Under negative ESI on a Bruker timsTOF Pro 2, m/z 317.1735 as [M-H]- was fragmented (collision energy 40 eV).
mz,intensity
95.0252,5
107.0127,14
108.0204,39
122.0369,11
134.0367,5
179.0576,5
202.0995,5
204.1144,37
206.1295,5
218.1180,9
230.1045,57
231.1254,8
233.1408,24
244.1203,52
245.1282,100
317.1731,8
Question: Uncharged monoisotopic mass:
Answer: 318.1804
Question: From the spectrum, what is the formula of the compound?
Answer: C15H22N6O2
Question: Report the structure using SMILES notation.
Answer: c1nn(CC(=O)NC)cc1NC(=O)c1cn(C)nc1C(C)(C)C
Question: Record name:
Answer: 3-tert-butyl-1-methyl-N-{1-[(methylcarbamoyl)methyl]-1H-pyrazol-4-yl}-1H-pyrazole-4-carboxamide
